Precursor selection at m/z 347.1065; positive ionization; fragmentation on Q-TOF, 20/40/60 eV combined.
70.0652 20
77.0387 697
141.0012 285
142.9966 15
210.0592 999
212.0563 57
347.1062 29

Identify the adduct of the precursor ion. [M+H]+
Formulas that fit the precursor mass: C17H18N2O4S (+1.4 ppm), C9H18Cl2F2N8 (-2.1 ppm), C17H18F4OS (-6.4 ppm), C17H19ClN4S (-7.7 ppm), C20H20ClFS (+9.8 ppm); 94 CHNOPSFCl formulas within 10 ppm
Composition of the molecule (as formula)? C17H18N2O4S
Which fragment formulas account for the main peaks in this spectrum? 210.0592 C10H12NO2S+, 141.0012 C6H5O2S+, 77.0387 C6H5+
Note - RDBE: 10
Compound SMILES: O=C(Nc1ccccc1O)C1CCCN1S(=O)(=O)c1ccccc1
